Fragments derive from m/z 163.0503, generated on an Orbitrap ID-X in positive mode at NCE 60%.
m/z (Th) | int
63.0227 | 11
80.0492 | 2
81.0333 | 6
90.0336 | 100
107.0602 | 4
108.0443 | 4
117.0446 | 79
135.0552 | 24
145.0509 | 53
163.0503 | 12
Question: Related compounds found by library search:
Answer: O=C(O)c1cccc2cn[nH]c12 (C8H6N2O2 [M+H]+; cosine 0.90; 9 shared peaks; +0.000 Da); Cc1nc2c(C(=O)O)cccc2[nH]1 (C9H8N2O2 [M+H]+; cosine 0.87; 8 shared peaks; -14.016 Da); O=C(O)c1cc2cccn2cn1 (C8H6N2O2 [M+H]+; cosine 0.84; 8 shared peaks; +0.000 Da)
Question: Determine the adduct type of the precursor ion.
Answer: [M+H]+
Question: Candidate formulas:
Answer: C8H6N2O2 (+0.6 ppm)
Question: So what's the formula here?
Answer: C8H6N2O2
Question: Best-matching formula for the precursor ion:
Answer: C8H7N2O2+
Question: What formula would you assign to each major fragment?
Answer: 135.0552 C7H7N2O+, 117.0446 C7H5N2+
Question: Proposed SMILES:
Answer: O=C(O)c1cccc2[nH]cnc12
